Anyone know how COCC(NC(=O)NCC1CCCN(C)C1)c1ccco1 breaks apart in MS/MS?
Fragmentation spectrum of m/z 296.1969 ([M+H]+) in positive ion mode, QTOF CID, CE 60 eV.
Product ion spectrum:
strong (>30%): 84.0807 95.0497 97.0657 110.0967 112.1122 155.1179
medium (5-30%): 67.0538 79.0542
CCS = 170.3
